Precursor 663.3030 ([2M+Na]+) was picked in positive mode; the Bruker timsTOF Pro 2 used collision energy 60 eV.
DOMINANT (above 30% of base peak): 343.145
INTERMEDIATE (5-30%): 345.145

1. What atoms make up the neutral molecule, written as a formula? C17H24N2O2S
2. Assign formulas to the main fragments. 343.145 C17H24N2NaO2S+
